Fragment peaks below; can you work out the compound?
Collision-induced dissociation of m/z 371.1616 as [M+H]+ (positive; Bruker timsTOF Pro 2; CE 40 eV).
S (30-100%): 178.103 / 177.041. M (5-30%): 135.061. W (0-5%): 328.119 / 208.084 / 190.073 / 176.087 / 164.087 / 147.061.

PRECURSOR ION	C18H20FN6O2+
FRAGMENTS	208.084 C8H10N5O2+; 178.103 C11H13FN+; 177.041 C7H5N4O2+; 176.087 C11H11FN+; 147.061 C10H8F+; 135.061 C9H8F+
FORMULA	C18H19FN6O2
RDBE	12
GROUPS	amide, tertiary amine, benzene ring, pyrrolidine, pyrazole, pyrimidine, aryl fluoride
SMILES	C1(NC(=O)c2nn(C)c3c(=O)[nH]cnc23)CCN(C)C1c1ccc(F)cc1
